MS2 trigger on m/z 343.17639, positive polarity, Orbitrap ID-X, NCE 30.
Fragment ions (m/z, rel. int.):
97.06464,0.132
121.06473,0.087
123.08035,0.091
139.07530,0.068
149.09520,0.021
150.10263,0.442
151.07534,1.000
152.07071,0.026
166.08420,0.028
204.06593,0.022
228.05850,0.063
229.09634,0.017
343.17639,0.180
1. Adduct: [M+H]+
2. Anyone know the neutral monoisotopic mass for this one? 342.1692
3. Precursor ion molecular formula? C18H23N4O3+
4. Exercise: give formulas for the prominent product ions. 151.07534 C9H11O2+, 150.10263 C8H12N3+, 139.07530 C8H11O2+, 123.08035 C8H11O+, 121.06473 C8H9O+, 97.06464 C6H9O+
5. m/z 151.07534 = C9H11O2+
6. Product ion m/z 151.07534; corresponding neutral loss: C9H12N4O
7. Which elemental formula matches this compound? C18H22N4O3
8. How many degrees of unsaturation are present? 10
9. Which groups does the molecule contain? amide, methoxy, benzene ring, pyrrolidine, pyrimidine
10. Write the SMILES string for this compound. COc1ccc(OC)c(CNC(=O)c2ccnc(N3CCCC3)n2)c1
